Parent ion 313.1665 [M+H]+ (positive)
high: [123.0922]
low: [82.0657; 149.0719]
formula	C17H20N4O2
fragments	123.0922 C7H11N2+
groups	methoxy; benzene ring; pyrazole
smiles	COc1ccccc1-c1noc(CC(C)c2c(C)n[nH]c2C)n1
instrument	Bruker timsTOF Pro 2
collision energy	40 eV
ccs	171.1
